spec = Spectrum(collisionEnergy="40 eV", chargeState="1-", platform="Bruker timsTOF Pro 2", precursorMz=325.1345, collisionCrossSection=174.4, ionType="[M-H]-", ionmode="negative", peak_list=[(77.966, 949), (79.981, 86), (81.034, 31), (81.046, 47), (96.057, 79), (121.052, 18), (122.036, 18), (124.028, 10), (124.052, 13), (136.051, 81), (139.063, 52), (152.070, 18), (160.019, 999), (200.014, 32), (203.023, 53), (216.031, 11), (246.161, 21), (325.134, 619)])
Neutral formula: C14H22N4O3S. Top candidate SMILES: n1cc(C(=O)NCCC2=CCCCCC2)c(S(N)(=O)=O)n1C.
